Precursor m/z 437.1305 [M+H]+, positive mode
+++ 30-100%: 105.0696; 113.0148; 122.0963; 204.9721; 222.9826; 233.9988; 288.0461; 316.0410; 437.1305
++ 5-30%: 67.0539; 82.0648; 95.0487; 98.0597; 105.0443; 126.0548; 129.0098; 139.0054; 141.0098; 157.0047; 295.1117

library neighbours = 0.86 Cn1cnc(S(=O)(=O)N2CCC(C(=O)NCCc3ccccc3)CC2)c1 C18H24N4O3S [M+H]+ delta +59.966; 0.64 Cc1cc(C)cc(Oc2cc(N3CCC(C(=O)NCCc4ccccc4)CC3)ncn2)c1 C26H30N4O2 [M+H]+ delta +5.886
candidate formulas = C18H20N4O9 (+0.4 ppm), C21H25ClN2O4S (+2.0 ppm), C12H22ClN10O4P (-4.4 ppm); 137 CHNOPSFCl formulas within 5 ppm
formula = C21H25ClN2O4S
precursor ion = C21H26ClN2O4S+
fragments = 316.0410 C13H15ClNO4S+; 288.0461 C12H15ClNO3S+; 233.9988 C8H9ClNO3S+; 113.0148 C6H6Cl+; 105.0696 C8H9+
class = Benzenoids > Benzene and substituted derivatives
smiles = COc1ccc(Cl)cc1S(=O)(=O)N1CCC(C(=O)NCCc2ccccc2)CC1
instrument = Orbitrap ID-X
collision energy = NCE 20/30/45/60 merged
